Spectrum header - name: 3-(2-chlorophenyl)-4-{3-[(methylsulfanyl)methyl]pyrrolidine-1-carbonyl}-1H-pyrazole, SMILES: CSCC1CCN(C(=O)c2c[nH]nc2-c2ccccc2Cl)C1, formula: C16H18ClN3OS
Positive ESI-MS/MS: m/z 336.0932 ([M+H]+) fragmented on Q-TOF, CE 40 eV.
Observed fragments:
Big peaks (30-100%): 205.017 [C10H6ClN2O+] | Mid-size peaks (5-30%): 84.081 [C5H10N+],132.085 [C6H14NS+],178.006 | Small peaks (0-5%): 150.011
